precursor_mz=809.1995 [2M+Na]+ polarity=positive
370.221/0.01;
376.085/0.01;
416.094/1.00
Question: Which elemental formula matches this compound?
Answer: C17H14F3N5O3
Question: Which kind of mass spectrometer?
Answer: Bruker timsTOF Pro 2
Question: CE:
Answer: 40 eV
Question: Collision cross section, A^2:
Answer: 279.7
